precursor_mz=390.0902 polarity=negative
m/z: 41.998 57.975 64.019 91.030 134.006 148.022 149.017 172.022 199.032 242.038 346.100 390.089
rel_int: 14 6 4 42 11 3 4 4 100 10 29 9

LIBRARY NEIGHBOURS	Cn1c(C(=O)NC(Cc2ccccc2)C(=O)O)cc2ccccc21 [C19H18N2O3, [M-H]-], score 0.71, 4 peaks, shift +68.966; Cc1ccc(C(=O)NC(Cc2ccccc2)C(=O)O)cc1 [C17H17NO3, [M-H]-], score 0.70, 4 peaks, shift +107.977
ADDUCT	[M-H]-
FORMULA	C21H17N3O3S
DIAGNOSTIC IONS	41.998 = cyanate
CLASS	Amino acids, peptides, and analogues
SMILES	O=C(NC(Cc1ccccc1)C(=O)O)c1ccc2nc(-n3cccc3)sc2c1
INSTRUMENT	Orbitrap ID-X, MSn scans merged into one pseudo-MS2
COLLISION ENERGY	merged NCE 20/30/40/60
